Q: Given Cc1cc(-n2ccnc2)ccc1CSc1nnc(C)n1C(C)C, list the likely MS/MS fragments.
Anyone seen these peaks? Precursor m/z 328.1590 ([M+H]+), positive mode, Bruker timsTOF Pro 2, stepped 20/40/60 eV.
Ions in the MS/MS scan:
78.0471; 3 | 84.0565; 7 | 103.0545; 4 | 104.0626; 5 | 126.1031; 14 | 130.0655; 7 | 132.0814; 3 | 144.0686; 3 | 144.0813; 3 | 156.0698; 2 | 157.0765; 6 | 159.0922; 8 | 169.0766; 3 | 170.0839; 3 | 171.0920; 27 | 172.0999; 38 | 201.0487; 5 | 203.0642; 100 | 286.1131; 3 | 328.1603; 31
